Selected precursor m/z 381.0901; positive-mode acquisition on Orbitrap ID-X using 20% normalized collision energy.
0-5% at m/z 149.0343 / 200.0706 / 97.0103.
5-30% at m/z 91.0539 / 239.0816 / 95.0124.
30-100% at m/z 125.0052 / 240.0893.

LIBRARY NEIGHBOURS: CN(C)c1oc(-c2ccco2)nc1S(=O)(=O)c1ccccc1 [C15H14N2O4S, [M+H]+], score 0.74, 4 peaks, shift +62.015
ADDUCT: [M+H]+
NEUTRAL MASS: 380.0831
FORMULA: C20H16N2O4S
FRAGMENTS: 240.0893 C14H12N2O2+, 239.0816 C14H11N2O2+, 149.0343 C7H5N2O2+, 125.0052 C6H5OS+, 91.0539 C7H7+
DIAGNOSTIC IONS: 91.0539 = benzyl/tropylium
SMILES: c1coc(-c2nc(S(=O)(=O)c3ccccc3)c(NCc3ccccc3)o2)c1
NAME: 4-(benzenesulfonyl)-N-benzyl-2-(furan-2-yl)-1,3-oxazol-5-amine
